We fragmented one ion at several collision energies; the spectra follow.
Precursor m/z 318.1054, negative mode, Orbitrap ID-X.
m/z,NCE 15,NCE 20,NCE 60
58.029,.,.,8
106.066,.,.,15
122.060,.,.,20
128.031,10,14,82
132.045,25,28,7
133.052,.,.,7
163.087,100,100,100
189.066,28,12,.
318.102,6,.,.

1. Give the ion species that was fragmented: [M-H]-
2. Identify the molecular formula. C16H15F2N3O2
3. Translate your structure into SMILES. CNC(=O)Cc1ccc(NC(=O)Nc2c(F)cccc2F)cc1
